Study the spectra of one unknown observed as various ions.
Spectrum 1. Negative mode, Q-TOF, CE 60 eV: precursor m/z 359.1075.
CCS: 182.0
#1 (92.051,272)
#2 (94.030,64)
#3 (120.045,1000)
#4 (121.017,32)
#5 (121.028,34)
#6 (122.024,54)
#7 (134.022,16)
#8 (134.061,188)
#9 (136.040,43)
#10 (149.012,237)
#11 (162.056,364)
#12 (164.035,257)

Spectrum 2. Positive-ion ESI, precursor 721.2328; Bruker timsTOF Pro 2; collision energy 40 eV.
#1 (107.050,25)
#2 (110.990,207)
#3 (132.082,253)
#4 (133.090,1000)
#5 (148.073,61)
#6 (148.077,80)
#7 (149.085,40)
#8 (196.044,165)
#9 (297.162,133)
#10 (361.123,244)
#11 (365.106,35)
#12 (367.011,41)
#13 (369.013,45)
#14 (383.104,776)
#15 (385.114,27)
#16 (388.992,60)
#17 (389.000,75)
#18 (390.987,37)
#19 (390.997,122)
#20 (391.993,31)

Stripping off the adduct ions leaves 360.1148 from 359.1075 as [M-H]-, 360.1128 from 721.2328 as [2M+H]+.
Q: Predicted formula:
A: C18H20N2O4S
Q: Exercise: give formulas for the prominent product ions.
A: from the [M-H]- precursor, 162.056 C9H8NO2-; 134.061 C8H8NO-; 120.045 C7H6NO-; 92.051 C6H6N-
Q: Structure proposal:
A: COc1ccc(NC(C)=O)cc1S(=O)(=O)N1CCCc2ccccc21
